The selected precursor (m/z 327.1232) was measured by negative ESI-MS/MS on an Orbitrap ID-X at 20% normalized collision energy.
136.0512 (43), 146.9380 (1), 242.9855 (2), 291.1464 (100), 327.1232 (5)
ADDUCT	[M+Cl]-
FORMULA	C14H20N4O3
SMILES	CC1(C)CC(NC(=O)Nc2ccc(C(N)=O)nc2)CCO1
